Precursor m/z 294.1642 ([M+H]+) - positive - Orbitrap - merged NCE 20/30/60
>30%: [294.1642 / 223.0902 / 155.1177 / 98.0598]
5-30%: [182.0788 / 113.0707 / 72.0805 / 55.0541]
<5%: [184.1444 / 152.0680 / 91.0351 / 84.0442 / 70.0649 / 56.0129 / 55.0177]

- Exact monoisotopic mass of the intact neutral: 293.1562
- Deduce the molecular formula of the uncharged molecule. C15H23N3OS
- What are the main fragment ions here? 223.0902 C11H15N2OS+, 155.1177 C8H15N2O+, 113.0707 C5H9N2O+, 98.0598 C5H8NO+, 84.0442 C4H6NO+, 72.0805 C4H10N+, 70.0649 C4H8N+, 55.0541 C4H7+
- Notable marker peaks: 70.0649 = pyrrolinium (proline/pyrrolidine immonium)
- Structural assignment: CC(CNC(=O)N1CCCC1)N1CCc2sccc2C1
